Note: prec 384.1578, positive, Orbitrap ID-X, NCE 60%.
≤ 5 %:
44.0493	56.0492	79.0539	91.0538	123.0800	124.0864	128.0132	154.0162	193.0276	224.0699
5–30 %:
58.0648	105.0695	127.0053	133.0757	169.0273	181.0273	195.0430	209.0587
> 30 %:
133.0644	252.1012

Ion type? [M+H]+. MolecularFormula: C20H22ClN5O. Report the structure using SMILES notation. O=C(CCc1ccccc1)N1CCCN(c2nnc3ccc(Cl)cn23)CC1. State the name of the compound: 1-(4-{6-CHLORO-[1,2,4]TRIAZOLO[4,3-A]PYRIDIN-3-YL}-1,4-DIAZEPAN-1-YL)-3-PHENYLPROPAN-1-ONE.
